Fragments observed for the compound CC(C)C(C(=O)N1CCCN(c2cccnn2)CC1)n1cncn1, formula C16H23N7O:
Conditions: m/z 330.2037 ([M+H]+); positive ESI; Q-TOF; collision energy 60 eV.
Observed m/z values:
#Ion m/z	height	Ion
81.045	0.207	C4H5N2+
96.056	0.233	C4H6N3+
108.056	1.000	C5H6N3+
120.056	0.272	C6H6N3+
122.072	0.711	C6H8N3+
134.072	0.392	C7H8N3+
136.087	0.849	C7H10N3+
162.102	0.203	C9H12N3+
CCS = 168.2
